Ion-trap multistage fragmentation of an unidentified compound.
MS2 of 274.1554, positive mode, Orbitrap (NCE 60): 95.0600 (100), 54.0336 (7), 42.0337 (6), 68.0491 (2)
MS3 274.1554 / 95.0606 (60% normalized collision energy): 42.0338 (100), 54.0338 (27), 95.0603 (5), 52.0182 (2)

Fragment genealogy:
C15H20N3O2+, minus C10H13NO2 gives C5H7N2+
What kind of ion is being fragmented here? [M+H]+. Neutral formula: C15H19N3O2. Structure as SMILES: Cc1ccccc1C(C(=O)O)N(C)Cc1cnn(C)c1.
